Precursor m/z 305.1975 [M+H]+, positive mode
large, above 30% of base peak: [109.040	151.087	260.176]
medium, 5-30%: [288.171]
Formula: C16H24N4O2
Fragments: 288.171 C16H22N3O2+, 260.176 C15H22N3O+, 151.087 C8H11N2O+, 109.040 C5H5N2O+
Neutral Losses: H3N (ammonia) to 288.171; CH3NO (formamide (or NH3 + CO)) to 260.176
Smiles: Cc1cc(C(=O)N2CC3CCCC3C2C(N)=O)nn1C(C)C
Instrument: Bruker timsTOF Pro 2
Collision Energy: 20/40/60 eV combined
Ccs: 173.8
